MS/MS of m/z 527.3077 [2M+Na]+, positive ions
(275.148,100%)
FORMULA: C12H20N4O2
FRAGMENTS: 275.148 C12H20N4NaO2+
INSTRUMENT: Bruker timsTOF Pro 2
COLLISION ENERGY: 20 eV
CCS: 230.4
